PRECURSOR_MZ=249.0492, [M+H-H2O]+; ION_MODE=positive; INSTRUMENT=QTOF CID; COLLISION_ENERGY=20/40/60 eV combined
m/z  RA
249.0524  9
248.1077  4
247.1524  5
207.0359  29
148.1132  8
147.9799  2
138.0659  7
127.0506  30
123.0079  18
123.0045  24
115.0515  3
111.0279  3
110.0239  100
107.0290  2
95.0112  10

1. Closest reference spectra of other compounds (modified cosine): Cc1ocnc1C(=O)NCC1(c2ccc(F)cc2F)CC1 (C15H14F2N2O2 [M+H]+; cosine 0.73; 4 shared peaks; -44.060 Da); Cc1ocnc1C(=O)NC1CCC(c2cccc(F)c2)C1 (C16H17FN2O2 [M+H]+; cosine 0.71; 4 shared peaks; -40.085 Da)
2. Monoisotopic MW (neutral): 266.0514
3. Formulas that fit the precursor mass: C10H5F3N6 (-1.1 ppm), C9H9F3N2O4 (+3.9 ppm), C11H16ClFO2S (-7.0 ppm); 38 CHNOPSFCl formulas within 10 ppm
4. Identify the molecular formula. C9H9F3N2O4
5. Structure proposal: Cc1cc(C(=O)NC(CC(=O)O)C(F)(F)F)no1
